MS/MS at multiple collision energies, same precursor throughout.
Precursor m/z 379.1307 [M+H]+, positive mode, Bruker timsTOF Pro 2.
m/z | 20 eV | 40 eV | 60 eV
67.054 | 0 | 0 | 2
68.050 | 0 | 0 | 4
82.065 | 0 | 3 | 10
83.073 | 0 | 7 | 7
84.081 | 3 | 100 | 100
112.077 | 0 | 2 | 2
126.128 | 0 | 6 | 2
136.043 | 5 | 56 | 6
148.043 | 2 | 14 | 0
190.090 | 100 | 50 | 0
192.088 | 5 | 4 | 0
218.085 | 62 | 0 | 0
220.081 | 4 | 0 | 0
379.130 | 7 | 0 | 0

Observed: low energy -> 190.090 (C8H16NO2S+) base peak; high energy -> 84.081 (C5H10N+) base peak.
Question: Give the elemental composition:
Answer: C16H21F3N2O3S
Question: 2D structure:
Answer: CCCS(=O)(=O)N1CCCC(C(=O)Nc2cccc(C(F)(F)F)c2)C1
